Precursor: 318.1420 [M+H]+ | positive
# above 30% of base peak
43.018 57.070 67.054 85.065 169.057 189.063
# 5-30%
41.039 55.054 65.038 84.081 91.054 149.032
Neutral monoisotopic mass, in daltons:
317.1351
Formula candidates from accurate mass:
C14H18F3N3O2 (-1.2 ppm), C9H24N3O7P (-1.5 ppm), C17H17F2N3O (+2.4 ppm), C9H21F2N5O3S (+4.4 ppm); 20 CHNOPSFCl formulas within 5 ppm
Provide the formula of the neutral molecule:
C14H18F3N3O2
Which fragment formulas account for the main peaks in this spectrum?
189.063 C8H8F3N2+; 169.057 C8H7F2N2+; 85.065 C5H9O+; 67.054 C5H7+; 57.070 C4H9+; 55.054 C4H7+; 43.018 C2H3O+; 41.039 C3H5+
Candidate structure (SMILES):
O=C(Cn1nc(C(F)(F)F)cc1C1CC1)NCC1CCCO1
Instrument:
Orbitrap ID-X
Which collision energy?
NCE 60%
